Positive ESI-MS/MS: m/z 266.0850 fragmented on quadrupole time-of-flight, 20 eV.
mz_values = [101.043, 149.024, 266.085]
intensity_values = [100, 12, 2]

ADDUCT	[M+H]+
NEUTRAL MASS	265.0773
CANDIDATE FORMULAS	C13H15NO3S (+1.7 ppm), C14H8FN5 (+5.1 ppm), C6H15F3N3O3P (-9.8 ppm); 20 CHNOPSFCl formulas within 10 ppm
FORMULA	C13H15NO3S
PRECURSOR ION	C13H16NO3S+
FRAGMENTS	149.024 C8H5O3+; 101.043 C5H9S+
SMILES	C1CSC(CNC(=O)c2cccc(C(=O)O)c2)C1
